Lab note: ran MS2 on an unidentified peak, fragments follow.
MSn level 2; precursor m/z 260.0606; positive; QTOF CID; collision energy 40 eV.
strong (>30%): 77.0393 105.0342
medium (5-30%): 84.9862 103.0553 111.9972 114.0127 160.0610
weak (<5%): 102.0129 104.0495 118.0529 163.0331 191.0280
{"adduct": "[M+H]+", "neutral_mass": "259.0528", "precursor_ion": "C11H10N5OS+", "fragments": "111.9972 C3H2N3S+, 84.9862 C2HN2S+, 77.0393 C6H5+", "diagnostic_ions": "77.0393 = phenyl", "formula": "C11H9N5OS", "rdbe": "10", "smiles": "c1ccc(-c2nnc(CSc3nnc[nH]3)o2)cc1", "name": "2-phenyl-5-[(4H-1,2,4-triazol-3-ylsulfanyl)methyl]-1,3,4-oxadiazole"}
